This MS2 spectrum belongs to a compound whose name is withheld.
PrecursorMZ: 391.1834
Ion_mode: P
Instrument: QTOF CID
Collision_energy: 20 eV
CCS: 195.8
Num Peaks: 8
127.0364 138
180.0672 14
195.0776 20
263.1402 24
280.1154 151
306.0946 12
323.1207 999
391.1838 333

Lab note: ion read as [M+H]+, so M = 391.1834 - 1.0073 = 390.1761 Da.
10 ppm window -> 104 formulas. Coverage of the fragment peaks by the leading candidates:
C14H24F2N8OS -0.2 ppm, 100%
C16H22N8O4 -0.7 ppm, 100%
C21H24F2N2O3 +1.6 ppm, 100%
Coverage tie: C21H24F2N2O3 and C16H22N8O4. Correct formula C21H24F2N2O3, mass error +1.6 ppm, RDBE 10.
Here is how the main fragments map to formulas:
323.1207 C16H17F2N2O3+, loss of C5H8
127.0364 C7H5F2+, loss of C14H20N2O3
Substructure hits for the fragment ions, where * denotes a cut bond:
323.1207 *N(Cc1cc(F)ccc1F)C(=O)c1coc(C2CCOCC2)n1
127.0364 *Cc1cc(F)ccc1F
Candidate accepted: O=C(c1coc(C2CCOCC2)n1)N(Cc1cc(F)ccc1F)C1CCCC1, C21H24F2N2O3.
